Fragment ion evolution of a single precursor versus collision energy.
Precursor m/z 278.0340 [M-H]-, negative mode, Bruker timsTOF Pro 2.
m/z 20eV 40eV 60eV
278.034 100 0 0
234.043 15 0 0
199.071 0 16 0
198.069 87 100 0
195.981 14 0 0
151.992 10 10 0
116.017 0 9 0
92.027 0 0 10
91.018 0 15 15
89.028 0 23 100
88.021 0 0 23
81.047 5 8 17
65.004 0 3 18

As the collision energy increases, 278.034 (C12H9ClN3O3-) gives way to 89.028 (C6H3N-) as the dominant ion.
{"formula": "C12H10ClN3O3", "smiles": "Cn1nccc1C(=O)Nc1cc(Cl)cc(C(=O)O)c1", "name": "3-chloro-5-(1-methyl-1H-pyrazole-5-amido)benzoic acid"}
